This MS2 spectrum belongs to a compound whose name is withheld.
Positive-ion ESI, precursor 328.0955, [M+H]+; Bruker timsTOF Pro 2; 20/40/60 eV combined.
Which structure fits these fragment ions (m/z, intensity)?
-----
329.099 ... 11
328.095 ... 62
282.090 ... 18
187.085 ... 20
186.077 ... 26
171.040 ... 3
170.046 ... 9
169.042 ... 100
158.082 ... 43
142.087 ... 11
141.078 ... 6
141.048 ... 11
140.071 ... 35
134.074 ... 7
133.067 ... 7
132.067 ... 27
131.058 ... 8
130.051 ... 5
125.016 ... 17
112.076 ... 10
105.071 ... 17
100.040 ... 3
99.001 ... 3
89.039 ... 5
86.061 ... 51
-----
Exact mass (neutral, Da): 327.0874. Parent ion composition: C15H19ClNO5+. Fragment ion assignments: 282.090 C14H17ClNO3+, 187.085 C8H13NO4+, 186.077 C8H12NO4+, 169.042 C9H10ClO+, 158.082 C7H12NO3+, 140.071 C7H10NO2+, 132.067 C5H10NO3+, 86.061 C4H8NO+. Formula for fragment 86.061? C4H8NO+. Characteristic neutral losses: CH2O2 (formic acid (or H2O + CO)) to 282.090. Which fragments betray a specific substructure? 125.016 = chlorobenzyl. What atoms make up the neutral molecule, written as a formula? C15H18ClNO5. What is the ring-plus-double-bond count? 7. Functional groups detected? carboxylic acid, amide, benzene ring, morpholine, aryl chloride. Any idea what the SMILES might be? Cc1ccc(Cl)c(OC(C)C(=O)N2CCOC(C(=O)O)C2)c1.
